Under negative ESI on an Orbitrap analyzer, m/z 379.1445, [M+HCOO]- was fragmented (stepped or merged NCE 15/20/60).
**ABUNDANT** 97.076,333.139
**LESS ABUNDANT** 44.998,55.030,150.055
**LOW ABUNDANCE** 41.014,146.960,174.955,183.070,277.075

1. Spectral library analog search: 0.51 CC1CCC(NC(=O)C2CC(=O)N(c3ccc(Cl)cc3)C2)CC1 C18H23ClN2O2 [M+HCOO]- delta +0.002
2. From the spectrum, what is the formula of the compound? C16H22N4O2S
3. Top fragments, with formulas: 333.139 C16H21N4O2S-, 277.075 C12H13N4O2S-
4. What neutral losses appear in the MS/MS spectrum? CH2O2 (formic acid from the adduct) to 333.139
5. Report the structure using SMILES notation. CCCCn1c(CNC(=O)c2ccc(OC)cc2)nnc1SC
